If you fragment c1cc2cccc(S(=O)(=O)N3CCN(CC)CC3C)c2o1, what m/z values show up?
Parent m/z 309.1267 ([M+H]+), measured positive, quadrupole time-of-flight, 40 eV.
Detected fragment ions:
70.0654 2 C4H8N+
72.0811 100 C4H10N+
84.0809 6 C5H10N+
86.0966 4 C5H12N+
98.0963 2 C6H12N+
112.0993 4 C6H12N2+
113.1070 4 C6H13N2+
117.0337 10 C8H5O+
127.1233 7 C7H15N2+
180.9955 4 C8H5O3S+
CCS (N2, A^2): 168.7
